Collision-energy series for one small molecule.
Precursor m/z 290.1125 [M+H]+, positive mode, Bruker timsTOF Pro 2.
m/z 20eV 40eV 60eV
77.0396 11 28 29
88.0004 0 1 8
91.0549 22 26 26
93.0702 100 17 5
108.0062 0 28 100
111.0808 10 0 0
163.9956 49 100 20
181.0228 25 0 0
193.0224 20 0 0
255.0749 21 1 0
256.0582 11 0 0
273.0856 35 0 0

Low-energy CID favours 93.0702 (C7H9+), whereas high-energy CID favours 108.0062 (C3HF3N+).
Fragments: 273.0856 C12H12F3N2O2+, 256.0582 C12H9F3NO2+, 255.0749 C12H10F3N2O+, 193.0224 C6H4F3N2O2+, 181.0228 C5H4F3N2O2+, 163.9956 C5HF3NO2+, 108.0062 C3HF3N+, 93.0702 C7H9+
Formula: C12H14F3N3O2
Smiles: NC1CC(NC(=O)c2coc(C(F)(F)F)n2)C12CCC2
